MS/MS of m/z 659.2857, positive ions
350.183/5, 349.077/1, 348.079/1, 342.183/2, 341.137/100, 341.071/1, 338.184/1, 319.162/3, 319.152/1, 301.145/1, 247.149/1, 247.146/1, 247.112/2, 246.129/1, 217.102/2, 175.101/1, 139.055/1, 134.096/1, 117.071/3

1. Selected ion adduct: [2M+Na]+
2. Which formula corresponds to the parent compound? C19H18N4O
3. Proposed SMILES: Cn1cnnc1-c1ccccc1NC(=O)C1CC1c1ccccc1
4. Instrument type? Bruker timsTOF Pro 2
5. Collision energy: 20/40/60 eV combined
6. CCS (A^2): 253.0
